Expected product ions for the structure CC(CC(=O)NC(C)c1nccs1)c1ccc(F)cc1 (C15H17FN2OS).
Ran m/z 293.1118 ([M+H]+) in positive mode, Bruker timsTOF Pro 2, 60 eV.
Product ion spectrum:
m/z	Intensity [%]	assignment
103.055	100	C8H7+
112.022	83	C5H6NS+
123.061	42	C8H8F+
77.039	33
86.007	16
109.045	10	C7H6F+
102.047	4	C8H6+
97.045	3	C6H6F+
95.030	3	C6H4F+
101.039	3	C8H5+
121.045	3	C8H6F+
CCS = 160.4
